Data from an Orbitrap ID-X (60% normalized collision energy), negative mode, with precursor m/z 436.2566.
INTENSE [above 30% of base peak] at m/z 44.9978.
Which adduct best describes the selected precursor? [M+HCOO]-. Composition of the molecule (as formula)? C20H33N5O3. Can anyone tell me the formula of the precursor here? C21H34N5O5-. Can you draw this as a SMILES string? C(NC(=O)N1CC(C)(CC)C1)C1CC(=O)N(CCOC)C1c1cnn(C)c1C.
